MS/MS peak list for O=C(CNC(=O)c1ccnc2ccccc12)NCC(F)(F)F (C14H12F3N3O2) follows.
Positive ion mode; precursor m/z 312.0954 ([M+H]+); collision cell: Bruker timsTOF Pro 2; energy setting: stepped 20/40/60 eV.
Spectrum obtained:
m/z 129.058   100 / 312.096   85 / 185.072   74 / 157.060   9 / 213.067   5
Collision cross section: 172.7
